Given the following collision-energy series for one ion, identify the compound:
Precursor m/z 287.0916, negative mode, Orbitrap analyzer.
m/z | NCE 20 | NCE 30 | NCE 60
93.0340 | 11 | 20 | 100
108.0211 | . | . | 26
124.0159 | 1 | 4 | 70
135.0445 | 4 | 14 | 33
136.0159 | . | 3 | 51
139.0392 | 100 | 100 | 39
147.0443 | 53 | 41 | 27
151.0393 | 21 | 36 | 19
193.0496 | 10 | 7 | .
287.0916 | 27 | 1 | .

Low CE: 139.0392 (C7H7O3-) most intense. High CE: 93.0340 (C6H5O-) most intense.
ADDUCT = [M-H]-
FRAGMENTS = 151.0393 C8H7O3-, 147.0443 C9H7O2-, 139.0392 C7H7O3-, 136.0159 C7H4O3-, 135.0445 C8H7O2-, 124.0159 C6H4O3-, 108.0211 C6H4O2-, 93.0340 C6H5O-
FORMULA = C16H16O5
CLASS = Phenylpropanoids and polyketides / Linear 1,3-diarylpropanoids
NP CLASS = Shikimates and Phenylpropanoids / Flavonoids / Chalcones
SMILES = COc1cc(O)cc(O)c1CCC(=O)c1ccc(O)cc1
NAME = Loureirin D
